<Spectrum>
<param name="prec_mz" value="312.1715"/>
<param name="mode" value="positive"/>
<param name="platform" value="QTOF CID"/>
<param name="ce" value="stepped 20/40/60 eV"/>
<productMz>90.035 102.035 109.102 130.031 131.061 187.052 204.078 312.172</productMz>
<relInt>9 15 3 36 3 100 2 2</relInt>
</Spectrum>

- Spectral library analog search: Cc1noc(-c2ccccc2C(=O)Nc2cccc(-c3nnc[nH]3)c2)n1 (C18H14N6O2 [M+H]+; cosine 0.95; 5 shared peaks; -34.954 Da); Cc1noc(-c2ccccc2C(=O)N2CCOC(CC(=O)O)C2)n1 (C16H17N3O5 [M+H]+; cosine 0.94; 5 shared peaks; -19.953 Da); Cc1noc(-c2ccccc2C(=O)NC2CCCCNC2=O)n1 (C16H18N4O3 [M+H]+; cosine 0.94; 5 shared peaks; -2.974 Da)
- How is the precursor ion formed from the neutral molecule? [M+H]+
- Elemental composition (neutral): C18H21N3O2
- Determine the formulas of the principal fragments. 187.052 C10H7N2O2+, 130.031 C8H4NO+, 102.035 C7H4N+
- From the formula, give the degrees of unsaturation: 10
- What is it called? 2-(3-methyl-1,2,4-oxadiazol-5-yl)-N-{spiro[2.5]octan-1-yl}benzamide
- Assigned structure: C(=O)(NC1CC12CCCCC2)c1ccccc1-c1nc(C)no1
